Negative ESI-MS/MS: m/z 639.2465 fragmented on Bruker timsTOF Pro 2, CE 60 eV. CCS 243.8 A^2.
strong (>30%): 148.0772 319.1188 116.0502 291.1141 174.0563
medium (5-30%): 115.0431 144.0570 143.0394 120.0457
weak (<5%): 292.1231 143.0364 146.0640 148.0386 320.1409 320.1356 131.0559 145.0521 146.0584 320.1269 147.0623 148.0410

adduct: [2M-H]-
formula: C18H16N4O2
fragments: 174.0563 C10H8NO2-; 148.0772 C9H10NO-; 146.0640 C9H8NO-; 144.0570 C8H6N3-; 143.0394 C9H5NO-; 120.0457 C7H6NO-; 116.0502 C8H6N-; 115.0431 C8H5N-
smiles: O=C(c1ccc(-n2ccnn2)cc1)N1CCCc2cccc(O)c21
